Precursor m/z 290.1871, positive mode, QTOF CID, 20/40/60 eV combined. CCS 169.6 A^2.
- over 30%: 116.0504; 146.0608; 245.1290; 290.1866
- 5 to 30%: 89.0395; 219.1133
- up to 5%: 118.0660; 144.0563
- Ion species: [M+H]+
- what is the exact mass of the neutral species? 289.1790
- Proposed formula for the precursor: C16H24N3O2+
- Major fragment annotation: 245.1290 C14H17N2O2+; 219.1133 C12H15N2O2+; 146.0608 C9H8NO+; 116.0504 C8H6N+; 89.0395 C7H5+
- Give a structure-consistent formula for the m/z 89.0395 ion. C7H5+
- Loss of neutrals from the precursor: C2H7N (dimethylamine or ethylamine) to 245.1290
- what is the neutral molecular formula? C16H23N3O2
- rdbe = 7
- Which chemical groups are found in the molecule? methoxy, tertiary amine, nitrile, benzene ring, morpholine
- Identify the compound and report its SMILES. COc1ccc(C#N)cc1CN1CCOC(CN(C)C)C1
